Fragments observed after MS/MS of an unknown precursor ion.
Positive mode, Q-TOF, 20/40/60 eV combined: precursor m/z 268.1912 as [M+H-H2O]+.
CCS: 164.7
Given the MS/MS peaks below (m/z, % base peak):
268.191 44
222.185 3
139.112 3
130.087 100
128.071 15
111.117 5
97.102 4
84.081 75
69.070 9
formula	C15H27NO4
smiles	CCCC(O)(CCC)CC(=O)N1CCCCC1C(=O)O
